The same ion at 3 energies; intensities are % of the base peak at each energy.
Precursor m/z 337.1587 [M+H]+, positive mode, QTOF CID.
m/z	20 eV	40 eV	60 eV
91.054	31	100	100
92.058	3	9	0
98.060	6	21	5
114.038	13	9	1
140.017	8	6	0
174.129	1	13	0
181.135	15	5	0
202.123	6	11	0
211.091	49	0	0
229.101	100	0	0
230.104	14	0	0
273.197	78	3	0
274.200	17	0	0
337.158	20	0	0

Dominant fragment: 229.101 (C10H17N2O2S+) at low energy, 91.054 (C7H7+) at high energy.
FRAGMENTS: 229.101 C10H17N2O2S+, 211.091 C10H15N2OS+, 181.135 C10H17N2O+, 114.038 C5H8NS+, 98.060 C5H8NO+, 91.054 C7H7+
FORMULA: C17H24N2O3S
SMILES: O=C(C1CCCN(S(=O)(=O)Cc2ccccc2)C1)N1CCCC1
